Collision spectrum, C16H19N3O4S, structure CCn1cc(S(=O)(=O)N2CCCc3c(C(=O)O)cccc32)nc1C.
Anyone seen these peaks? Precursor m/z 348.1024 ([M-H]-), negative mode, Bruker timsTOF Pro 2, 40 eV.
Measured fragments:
dominant (above 30% of base peak): 96.032,131.073,144.000,172.031,173.038
intermediate (5-30%): 80.037,109.076,130.064,142.993,175.064,276.080
minor (below 5%): 95.024
